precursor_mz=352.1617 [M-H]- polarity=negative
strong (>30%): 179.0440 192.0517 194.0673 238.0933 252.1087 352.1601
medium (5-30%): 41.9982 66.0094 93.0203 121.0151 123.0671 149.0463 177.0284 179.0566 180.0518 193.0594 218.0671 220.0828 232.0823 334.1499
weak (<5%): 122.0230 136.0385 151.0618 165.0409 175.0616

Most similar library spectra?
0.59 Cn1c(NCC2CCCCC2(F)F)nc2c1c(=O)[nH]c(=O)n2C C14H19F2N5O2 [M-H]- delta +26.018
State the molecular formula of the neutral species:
C15H23N5O5
MS2 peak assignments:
252.1087 C10H14N5O3-, 238.0933 C9H12N5O3-, 218.0671 C9H8N5O2-, 194.0673 C7H8N5O2-, 192.0517 C7H6N5O2-, 179.0566 C7H7N4O2-, 179.0440 C6H5N5O2-, 149.0463 C6H5N4O-
Mass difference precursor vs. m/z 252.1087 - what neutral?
C5H8O2
functional_groups:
alcohol; imidazole; pyrimidine
Please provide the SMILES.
C=CCOCC(O)Cn1c(NCC(C)O)nc2c1c(=O)[nH]c(=O)n2C
Instrument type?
Orbitrap ID-X, MSn scans merged into one pseudo-MS2
Which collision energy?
merged NCE 20/30/40/60
